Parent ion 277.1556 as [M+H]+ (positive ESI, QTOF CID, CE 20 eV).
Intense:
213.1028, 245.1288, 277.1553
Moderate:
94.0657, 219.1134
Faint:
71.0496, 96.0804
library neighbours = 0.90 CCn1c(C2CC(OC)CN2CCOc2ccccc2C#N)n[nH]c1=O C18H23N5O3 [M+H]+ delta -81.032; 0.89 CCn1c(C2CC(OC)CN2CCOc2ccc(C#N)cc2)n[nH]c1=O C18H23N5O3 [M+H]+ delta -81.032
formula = C15H20N2O3
precursor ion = C15H21N2O3+
neutral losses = CH4O (methanol) to 245.1288
rdbe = 7
smiles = COC1CN(CCOc2cccc(C#N)c2)CC1OC
name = 3-[2-(3,4-dimethoxypyrrolidin-1-yl)ethoxy]benzonitrile
